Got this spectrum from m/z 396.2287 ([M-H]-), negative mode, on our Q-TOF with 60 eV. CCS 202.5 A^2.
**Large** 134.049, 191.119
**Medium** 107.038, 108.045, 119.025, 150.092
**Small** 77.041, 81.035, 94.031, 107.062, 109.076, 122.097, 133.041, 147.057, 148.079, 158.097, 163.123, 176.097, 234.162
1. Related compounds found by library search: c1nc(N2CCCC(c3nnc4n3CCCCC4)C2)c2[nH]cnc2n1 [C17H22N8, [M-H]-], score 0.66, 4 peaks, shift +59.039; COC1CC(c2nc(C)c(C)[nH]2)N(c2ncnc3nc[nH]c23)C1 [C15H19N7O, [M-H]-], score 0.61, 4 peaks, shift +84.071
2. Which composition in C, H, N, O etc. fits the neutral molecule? C23H31N3O3
3. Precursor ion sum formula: C23H30N3O3-
4. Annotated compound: 1-{2-[3,5-dimethyl-1-(2-methylpropyl)-1H-pyrazol-4-yl]acetyl}-4-phenylpiperidine-4-carboxylic acid
5. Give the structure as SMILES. Cc1nn(CC(C)C)c(C)c1CC(=O)N1CCC(C(=O)O)(c2ccccc2)CC1
